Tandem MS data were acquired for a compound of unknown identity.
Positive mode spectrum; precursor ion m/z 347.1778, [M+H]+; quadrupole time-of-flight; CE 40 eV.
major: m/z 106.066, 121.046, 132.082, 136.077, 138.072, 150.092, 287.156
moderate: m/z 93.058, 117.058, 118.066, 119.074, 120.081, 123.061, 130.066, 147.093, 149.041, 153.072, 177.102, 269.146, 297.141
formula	C19H23FN2O3
smiles	COC(C)(C(=O)NCC(CO)Cc1ccncc1)c1ccccc1F
